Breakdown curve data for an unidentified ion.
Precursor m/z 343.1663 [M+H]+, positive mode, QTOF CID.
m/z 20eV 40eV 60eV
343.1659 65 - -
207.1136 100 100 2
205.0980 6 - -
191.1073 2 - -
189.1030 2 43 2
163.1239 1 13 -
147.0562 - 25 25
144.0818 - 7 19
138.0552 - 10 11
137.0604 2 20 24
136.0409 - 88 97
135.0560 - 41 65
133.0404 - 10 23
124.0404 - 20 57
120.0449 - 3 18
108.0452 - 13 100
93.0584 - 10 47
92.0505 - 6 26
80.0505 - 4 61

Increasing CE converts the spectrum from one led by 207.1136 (C11H15N2O2+) to one led by 108.0452 (C6H6NO+).
formula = C19H22N2O4
smiles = COc1ccc2c(c1)OC(C)(C)CN(Cc1ncccc1C(=O)O)C2
